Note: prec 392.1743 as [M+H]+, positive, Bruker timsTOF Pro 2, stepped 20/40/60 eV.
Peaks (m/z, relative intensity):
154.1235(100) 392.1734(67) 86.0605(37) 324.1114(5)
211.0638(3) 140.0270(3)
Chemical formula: C20H26ClN3O3
Which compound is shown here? N-[1-(4-chlorophenyl)-2-oxopyrrolidin-3-yl]-4-cyclopentylmorpholine-3-carboxamide
Resolved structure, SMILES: O=C(NC1CCN(c2ccc(Cl)cc2)C1=O)C1COCCN1C1CCCC1
